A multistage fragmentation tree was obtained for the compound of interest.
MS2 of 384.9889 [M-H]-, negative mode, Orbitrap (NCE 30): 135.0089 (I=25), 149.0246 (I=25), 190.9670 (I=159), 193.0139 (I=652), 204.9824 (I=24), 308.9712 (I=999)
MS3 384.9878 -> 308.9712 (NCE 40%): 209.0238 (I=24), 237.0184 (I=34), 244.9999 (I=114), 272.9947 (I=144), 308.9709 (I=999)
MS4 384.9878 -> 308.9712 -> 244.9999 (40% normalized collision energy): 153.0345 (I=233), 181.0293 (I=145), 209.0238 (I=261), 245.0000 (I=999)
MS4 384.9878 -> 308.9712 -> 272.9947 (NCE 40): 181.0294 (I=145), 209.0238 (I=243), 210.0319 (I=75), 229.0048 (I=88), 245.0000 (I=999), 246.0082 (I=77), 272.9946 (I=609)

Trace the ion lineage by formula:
C16H11Cl2O7- -(C2H4O3)-> C14H7Cl2O4- -(ClH)-> C14H6ClO4-
FORMULA: C16H12Cl2O7
SMILES: COc1c(Cl)c(C)c(Cl)c(O)c1C(=O)c1c(O)cc(O)cc1C(=O)O
NAME: 2-(3,5-dichloro-2-hydroxy-6-methoxy-4-methylbenzoyl)-3,5-dihydroxybenzoic acid
